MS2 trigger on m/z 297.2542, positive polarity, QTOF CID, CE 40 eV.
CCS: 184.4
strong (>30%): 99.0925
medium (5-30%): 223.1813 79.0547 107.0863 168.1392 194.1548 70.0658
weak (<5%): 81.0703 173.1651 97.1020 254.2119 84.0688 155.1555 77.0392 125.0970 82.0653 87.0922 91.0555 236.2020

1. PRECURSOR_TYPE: [M+H]+
2. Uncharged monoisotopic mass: 296.2464
3. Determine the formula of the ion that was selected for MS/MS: C17H33N2O2+
4. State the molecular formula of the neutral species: C17H32N2O2
5. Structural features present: amide, alcohol, tertiary amine, piperazine
6. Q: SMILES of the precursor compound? CC(C)(O)CCN1CCN(C(=O)CCC2CCCC2)CC1
